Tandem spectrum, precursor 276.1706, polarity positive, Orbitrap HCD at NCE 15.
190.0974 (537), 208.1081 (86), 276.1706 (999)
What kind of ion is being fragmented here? [M+H]+
Which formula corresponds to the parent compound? C15H21N3O2
Precursor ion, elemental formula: C15H22N3O2+
Fragmentation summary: 208.1081 C10H14N3O2+; 190.0974 C10H12N3O+
SMILES: CCC1(C)COCCN1C(=O)c1ccnc(C2CC2)n1
